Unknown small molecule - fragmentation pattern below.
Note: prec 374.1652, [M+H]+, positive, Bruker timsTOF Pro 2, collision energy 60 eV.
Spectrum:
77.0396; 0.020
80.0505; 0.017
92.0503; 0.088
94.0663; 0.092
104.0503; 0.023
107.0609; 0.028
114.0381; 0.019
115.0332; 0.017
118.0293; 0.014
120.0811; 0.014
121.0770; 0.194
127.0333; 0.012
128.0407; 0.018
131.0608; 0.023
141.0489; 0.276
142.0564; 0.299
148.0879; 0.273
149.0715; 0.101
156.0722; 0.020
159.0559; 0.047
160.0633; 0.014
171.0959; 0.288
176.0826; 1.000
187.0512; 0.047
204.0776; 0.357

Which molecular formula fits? C18H23N5O2S. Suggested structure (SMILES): CCC(C)c1csc(N(C)C(=O)Cc2c(C)nc3cc(=O)[nH]n3c2C)n1.
